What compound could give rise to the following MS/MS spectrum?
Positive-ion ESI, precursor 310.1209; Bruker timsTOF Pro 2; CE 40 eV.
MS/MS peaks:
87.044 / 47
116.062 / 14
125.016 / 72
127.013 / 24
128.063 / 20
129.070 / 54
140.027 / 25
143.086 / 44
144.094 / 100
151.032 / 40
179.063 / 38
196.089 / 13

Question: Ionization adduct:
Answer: [M+H]+
Question: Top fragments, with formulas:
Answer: 144.094 C11H12+; 143.086 C11H11+; 129.070 C10H9+; 125.016 C7H6Cl+; 87.044 C4H7O2+
Question: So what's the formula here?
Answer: C16H20ClNO3
Question: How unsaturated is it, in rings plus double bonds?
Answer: 7
Question: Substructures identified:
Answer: amide, benzene ring, aryl chloride
Question: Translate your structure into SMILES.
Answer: O1CCOC(C(=O)NC(c2ccc(Cl)cc2)C2CC2C)C1
